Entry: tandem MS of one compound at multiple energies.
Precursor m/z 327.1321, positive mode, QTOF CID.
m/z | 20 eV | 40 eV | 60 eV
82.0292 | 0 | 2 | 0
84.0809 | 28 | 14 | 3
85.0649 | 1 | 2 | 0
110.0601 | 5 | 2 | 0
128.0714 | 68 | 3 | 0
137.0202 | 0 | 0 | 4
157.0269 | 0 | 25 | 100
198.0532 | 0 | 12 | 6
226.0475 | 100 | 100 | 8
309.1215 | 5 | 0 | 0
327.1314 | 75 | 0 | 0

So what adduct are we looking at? [M+H]+. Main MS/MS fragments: 226.0475 C11H7F3NO+; 198.0532 C10H7F3N+; 128.0714 C6H10NO2+; 84.0809 C5H10N+. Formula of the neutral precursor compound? C16H17F3N2O2. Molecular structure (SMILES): Cn1c(C(=O)N2CCCC(O)C2)cc2cc(C(F)(F)F)ccc21.
